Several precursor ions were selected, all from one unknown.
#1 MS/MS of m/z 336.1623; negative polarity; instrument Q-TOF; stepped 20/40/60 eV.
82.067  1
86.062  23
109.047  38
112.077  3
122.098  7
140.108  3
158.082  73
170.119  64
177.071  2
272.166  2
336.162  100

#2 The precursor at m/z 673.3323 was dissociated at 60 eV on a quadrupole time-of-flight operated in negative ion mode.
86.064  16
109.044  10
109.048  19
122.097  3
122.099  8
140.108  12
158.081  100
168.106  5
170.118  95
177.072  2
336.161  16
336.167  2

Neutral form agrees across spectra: 337.1696 from 336.1623 as [M-H]-, 337.1698 from 673.3323 as [2M-H]-.
formula	C18H24FNO4
fragments	from the [2M-H]- precursor, 336.161 C18H23FNO4-, 170.118 C9H16NO2-, 158.081 C7H12NO3-, 140.108 C8H14NO-, 122.097 C8H12N-
smiles	C1CC(N(CC(=O)O)C(=O)C(C)CCc2ccccc2F)CCO1
name	2-[4-(2-fluorophenyl)-2-methyl-N-(oxan-4-yl)butanamido]acetic acid
